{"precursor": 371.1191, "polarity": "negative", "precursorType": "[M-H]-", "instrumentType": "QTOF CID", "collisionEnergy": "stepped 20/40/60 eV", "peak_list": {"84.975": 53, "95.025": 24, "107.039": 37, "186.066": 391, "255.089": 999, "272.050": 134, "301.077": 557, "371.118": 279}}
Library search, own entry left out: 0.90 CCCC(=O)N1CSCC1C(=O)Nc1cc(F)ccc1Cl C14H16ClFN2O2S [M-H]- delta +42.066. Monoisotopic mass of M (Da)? 372.1256. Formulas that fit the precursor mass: C13H24O12 (-1.1 ppm), C18H20N4O3S (+2.1 ppm), C15H19ClF2N6O (-3.5 ppm); 112 CHNOPSFCl formulas within 10 ppm. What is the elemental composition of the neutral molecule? C18H20N4O3S. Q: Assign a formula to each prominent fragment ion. 301.077 C14H13N4O2S-, 272.050 C13H10N3O2S-, 255.089 C13H11N4O2-, 186.066 C10H8N3O-, 84.975 C3HOS-. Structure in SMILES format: CCCC(=O)N1CSCC1C(=O)Nc1ccc(Oc2ncccn2)cc1.
